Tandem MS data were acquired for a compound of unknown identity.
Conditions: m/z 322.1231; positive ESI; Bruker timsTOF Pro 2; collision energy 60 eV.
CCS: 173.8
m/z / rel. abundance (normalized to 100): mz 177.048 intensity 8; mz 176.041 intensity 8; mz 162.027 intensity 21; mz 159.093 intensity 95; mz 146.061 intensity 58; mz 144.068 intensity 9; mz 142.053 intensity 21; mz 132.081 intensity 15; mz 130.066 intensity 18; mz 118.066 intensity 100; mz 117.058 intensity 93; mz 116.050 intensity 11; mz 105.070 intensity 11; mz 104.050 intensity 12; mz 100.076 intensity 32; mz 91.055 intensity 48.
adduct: [M+H]+
formula: C15H19N3O3S
smiles: CCNC(=O)CCS(=O)(=O)c1nccn1-c1cccc(C)c1
